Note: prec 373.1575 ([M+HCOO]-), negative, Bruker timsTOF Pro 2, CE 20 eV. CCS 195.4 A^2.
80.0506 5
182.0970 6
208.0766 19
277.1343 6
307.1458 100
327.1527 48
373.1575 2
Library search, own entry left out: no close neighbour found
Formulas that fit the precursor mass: C19H21FN2O2 (+1.8 ppm), C11H20N8O4 (-4.4 ppm), C14H21F5N2O (+5.8 ppm), C9H25N6O5P (-9.5 ppm), C9H25ClN8OS (+9.9 ppm); 42 CHNOPSFCl formulas within 10 ppm
Elemental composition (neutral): C19H21FN2O2
Precursor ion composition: C20H22FN2O4-
Which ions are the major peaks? 327.1527 C19H20FN2O2-; 307.1458 C19H19N2O2-; 277.1343 C18H17N2O-; 208.0766 C14H10NO-; 182.0970 C13H12N-
Elucidated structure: O=C(NC1CC1c1ccc2ccccc2c1)N1CCC(F)(CO)C1
